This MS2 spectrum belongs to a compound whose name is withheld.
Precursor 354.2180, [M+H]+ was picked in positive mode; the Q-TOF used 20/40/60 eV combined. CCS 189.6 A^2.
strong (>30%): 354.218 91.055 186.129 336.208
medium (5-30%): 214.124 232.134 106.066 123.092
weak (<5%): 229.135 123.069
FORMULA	C21H27N3O2
GROUPS	amide; alcohol; tertiary amine; benzene ring; pyridine; piperidine
SMILES	Cc1cccnc1CNC(=O)CC1(O)CCCN(Cc2ccccc2)C1
